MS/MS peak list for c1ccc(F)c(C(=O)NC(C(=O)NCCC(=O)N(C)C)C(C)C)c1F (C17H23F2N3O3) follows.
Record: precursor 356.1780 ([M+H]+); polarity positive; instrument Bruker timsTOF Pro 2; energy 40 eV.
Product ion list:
mz:212.0890 ab:31; mz:141.0150 ab:100; mz:117.1027 ab:10; mz:100.0761 ab:26
